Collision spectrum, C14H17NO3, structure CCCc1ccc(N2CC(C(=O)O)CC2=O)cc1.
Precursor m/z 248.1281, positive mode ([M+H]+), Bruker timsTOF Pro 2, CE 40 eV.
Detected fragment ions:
77.0389 3
79.0547 2
91.0544 5
106.0657 54
118.0656 5
119.0739 32
132.0815 4
148.1124 100
160.0760 6
202.1229 3
206.0821 2
